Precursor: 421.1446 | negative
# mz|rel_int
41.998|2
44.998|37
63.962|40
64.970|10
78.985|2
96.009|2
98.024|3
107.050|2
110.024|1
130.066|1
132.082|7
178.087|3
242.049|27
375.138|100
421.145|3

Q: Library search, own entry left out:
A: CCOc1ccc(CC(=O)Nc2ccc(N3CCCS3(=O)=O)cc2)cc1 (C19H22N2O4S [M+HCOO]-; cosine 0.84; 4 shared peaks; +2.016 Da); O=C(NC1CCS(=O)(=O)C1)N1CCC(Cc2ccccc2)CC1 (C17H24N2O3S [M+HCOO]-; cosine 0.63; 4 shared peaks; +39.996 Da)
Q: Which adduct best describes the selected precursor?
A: [M+HCOO]-
Q: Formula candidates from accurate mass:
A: C11H24Cl2F2N8 (-1.3 ppm), C19H24N2O4S (+1.9 ppm), C10H25ClN6O7 (-2.5 ppm); 57 CHNOPSFCl formulas within 5 ppm
Q: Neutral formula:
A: C19H24N2O4S
Q: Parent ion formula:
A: C20H25N2O6S-
Q: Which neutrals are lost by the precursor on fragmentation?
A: CH2O2 (formic acid from the adduct) to 375.138
Q: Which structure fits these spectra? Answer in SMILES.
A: O=C(NCC(=O)N1CCCc2ccccc21)C1CC12CCS(=O)(=O)CC2
Q: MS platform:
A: Orbitrap ID-X
Q: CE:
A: merged NCE 15/20/60
